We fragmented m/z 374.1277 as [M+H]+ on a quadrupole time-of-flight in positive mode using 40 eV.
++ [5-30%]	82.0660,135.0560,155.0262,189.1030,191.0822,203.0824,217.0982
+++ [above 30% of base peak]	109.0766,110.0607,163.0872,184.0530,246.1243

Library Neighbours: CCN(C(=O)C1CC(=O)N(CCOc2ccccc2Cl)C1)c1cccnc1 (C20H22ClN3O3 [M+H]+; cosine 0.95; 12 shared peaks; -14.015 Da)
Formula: C19H20ClN3O3
Fragments: 246.1243 C13H16N3O2+; 184.0530 C9H11ClNO+; 163.0872 C9H11N2O+; 110.0607 C6H8NO+; 109.0766 C6H9N2+
Smiles: CN(C(=O)C1CC(=O)N(CCOc2ccccc2Cl)C1)c1cccnc1
